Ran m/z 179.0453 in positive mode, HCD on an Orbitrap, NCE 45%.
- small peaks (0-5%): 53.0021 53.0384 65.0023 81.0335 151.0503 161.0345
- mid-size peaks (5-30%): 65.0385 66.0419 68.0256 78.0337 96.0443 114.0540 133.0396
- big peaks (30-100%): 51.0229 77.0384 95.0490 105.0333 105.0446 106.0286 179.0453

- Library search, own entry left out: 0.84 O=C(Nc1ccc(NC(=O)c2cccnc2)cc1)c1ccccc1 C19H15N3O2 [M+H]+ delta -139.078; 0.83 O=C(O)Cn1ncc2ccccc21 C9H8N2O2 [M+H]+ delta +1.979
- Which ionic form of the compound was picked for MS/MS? [M+H]+
- What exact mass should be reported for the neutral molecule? 178.0378
- Assigned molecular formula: C8H6N2O3
- Which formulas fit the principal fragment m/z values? 161.0345 C8H5N2O2+; 133.0396 C7H5N2O+; 105.0446 C6H5N2+; 68.0256 C4H4O+; 51.0229 C4H3+
- Neutral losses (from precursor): H2O (water) to 161.0345; CH2O2 (formic acid (or H2O + CO)) to 133.0396
- functional_groups: carboxylic acid, furan, pyrazole
- Output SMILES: O=C(O)c1cc(-c2ccco2)[nH]n1
